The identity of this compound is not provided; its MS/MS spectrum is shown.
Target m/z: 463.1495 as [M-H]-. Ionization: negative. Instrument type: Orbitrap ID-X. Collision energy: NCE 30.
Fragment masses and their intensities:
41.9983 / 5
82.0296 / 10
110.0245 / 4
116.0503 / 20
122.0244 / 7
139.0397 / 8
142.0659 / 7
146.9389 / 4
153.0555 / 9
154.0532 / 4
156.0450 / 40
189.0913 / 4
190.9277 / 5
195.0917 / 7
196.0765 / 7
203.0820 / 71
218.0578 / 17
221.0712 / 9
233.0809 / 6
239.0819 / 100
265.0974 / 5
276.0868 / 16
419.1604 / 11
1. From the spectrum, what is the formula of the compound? C25H24N2O7
2. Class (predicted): Organic acids and derivatives / Carboxylic acids and derivatives
3. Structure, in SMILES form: COc1cc(OC)c2c(C)c(CC(=O)NC(Cc3c[nH]c4ccccc34)C(=O)O)c(=O)oc2c1
4. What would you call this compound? EiM07-20344
